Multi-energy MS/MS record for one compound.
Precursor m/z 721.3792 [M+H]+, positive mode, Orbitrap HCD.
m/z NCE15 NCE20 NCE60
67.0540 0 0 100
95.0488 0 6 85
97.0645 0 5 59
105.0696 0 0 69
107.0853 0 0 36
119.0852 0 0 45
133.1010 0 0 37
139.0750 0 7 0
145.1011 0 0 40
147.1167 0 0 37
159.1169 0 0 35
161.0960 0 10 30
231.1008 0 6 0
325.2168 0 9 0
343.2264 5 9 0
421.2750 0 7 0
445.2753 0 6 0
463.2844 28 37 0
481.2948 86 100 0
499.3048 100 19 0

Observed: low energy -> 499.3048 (C30H43O6+) base peak; high energy -> 67.0540 (C5H7+) base peak.
- Assign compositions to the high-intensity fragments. 499.3048 C30H43O6+, 481.2948 C30H41O5+, 463.2844 C30H39O4+, 161.0960 C11H13O+, 159.1169 C12H15+, 147.1167 C11H15+, 145.1011 C11H13+, 133.1010 C10H13+
- Which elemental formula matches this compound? C38H56O13
- What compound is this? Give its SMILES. CC(=O)OC(C)(C)C=CC(=O)C(C)(O)C1C(O)CC2(C)C3CC=C4C(CC(OC5OC(CO)C(O)C(O)C5O)C(=O)C4(C)C)C3(C)C(=O)CC12C
- What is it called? Arvenin I
